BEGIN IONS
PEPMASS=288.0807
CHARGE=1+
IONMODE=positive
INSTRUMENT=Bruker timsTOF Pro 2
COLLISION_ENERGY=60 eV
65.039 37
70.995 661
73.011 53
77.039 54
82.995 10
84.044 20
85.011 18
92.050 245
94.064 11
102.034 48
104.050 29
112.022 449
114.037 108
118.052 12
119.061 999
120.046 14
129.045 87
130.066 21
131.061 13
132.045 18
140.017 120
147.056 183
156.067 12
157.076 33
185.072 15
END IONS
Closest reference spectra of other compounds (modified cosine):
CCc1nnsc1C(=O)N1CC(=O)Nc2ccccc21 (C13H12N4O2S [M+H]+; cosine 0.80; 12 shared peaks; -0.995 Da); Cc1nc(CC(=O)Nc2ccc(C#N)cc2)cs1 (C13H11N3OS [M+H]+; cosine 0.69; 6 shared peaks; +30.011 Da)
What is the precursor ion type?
[M+H]+
Neutral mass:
287.0728
Which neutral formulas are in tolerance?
C14H10F5N (+0.3 ppm), C8H19Cl2N5S (-1.4 ppm), C14H13N3O2S (+2.0 ppm), C13H15ClFNO3 (+3.4 ppm), C8H18ClN3O4S (+9.6 ppm); 40 CHNOPSFCl formulas within 10 ppm
So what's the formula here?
C14H13N3O2S
What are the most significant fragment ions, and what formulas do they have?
147.056 C8H7N2O+; 140.017 C6H6NOS+; 129.045 C8H5N2+; 119.061 C7H7N2+; 114.037 C5H8NS+; 112.022 C5H6NS+; 92.050 C6H6N+; 77.039 C6H5+
Output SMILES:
Cc1nc(C)c(C(=O)N2CC(=O)Nc3ccccc32)s1
Identify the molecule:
4-(2,4-dimethyl-1,3-thiazole-5-carbonyl)-1,2,3,4-tetrahydroquinoxalin-2-one
